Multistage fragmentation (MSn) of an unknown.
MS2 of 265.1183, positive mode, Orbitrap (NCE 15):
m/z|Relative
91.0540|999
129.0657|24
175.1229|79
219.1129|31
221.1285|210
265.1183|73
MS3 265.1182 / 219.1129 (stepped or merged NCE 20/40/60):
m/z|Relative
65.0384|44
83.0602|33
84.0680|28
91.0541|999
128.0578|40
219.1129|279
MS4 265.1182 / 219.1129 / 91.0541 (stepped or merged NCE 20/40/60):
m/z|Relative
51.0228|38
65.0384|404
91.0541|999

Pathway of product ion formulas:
C13H17N2O4+, minus CH2O2 gives C12H15N2O2+, minus C5H8N2O2 gives C7H7+
Question: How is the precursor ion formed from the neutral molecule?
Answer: [M+H]+
Question: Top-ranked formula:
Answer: C13H16N2O4
Question: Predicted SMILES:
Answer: O=C(O)C1CN(C(=O)OCc2ccccc2)CCN1
